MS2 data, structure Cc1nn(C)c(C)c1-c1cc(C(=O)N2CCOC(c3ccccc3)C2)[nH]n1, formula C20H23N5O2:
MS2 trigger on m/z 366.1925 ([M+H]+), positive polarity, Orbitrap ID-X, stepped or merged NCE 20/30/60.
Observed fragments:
moz = np.array([56.0492,79.0539,91.0539,95.0488,106.0648,107.0488,129.0696,131.0600,132.0679,146.0836,146.0962,147.0914,148.0866,164.1070,175.0863,203.0928,221.1034,246.1348,247.1190,366.1919])
height = np.array([9,12,6,5,11,4,6,9,22,4,17,35,23,8,4,28,100,26,6,34])
